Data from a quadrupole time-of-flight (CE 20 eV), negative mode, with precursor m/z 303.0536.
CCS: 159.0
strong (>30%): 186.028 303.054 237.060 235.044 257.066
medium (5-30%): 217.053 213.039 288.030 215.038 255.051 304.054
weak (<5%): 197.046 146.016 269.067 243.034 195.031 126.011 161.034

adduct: [M-H]-
formula: C11H11F3N4OS
smiles: CSCC(=O)NCc1nnc2ccc(C(F)(F)F)cn12
